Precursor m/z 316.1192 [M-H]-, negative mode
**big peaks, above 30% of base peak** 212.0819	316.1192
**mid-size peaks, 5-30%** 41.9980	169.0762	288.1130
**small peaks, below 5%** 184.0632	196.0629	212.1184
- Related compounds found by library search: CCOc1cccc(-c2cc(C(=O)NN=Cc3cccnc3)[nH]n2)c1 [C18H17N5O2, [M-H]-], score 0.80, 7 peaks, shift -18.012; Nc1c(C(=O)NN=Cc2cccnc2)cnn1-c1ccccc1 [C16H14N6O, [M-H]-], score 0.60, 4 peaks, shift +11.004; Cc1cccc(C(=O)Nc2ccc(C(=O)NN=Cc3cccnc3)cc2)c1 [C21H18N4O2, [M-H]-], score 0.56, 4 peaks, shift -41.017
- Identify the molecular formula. C18H15N5O
- What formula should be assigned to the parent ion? C18H14N5O-
- What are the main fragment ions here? 212.0819 C12H10N3O-; 169.0762 C11H9N2-; 41.9980 CNO-
- Are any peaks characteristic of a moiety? 41.9980 = cyanate
- 2D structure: O=C(NN=Cc1cccnc1)c1[nH]nc2c1CCc1ccccc1-2
- Instrument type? Orbitrap ID-X
- Energy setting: NCE 20
